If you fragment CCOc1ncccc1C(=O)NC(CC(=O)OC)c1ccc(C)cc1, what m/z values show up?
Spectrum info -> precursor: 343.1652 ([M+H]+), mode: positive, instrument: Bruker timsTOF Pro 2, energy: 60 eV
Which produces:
135.081 999
91.055 494
122.024 443
94.029 219
105.071 213
119.050 209
107.087 63
79.054 54
150.056 47
117.071 37
115.055 36
66.034 21
77.039 20
Collision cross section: 179.4
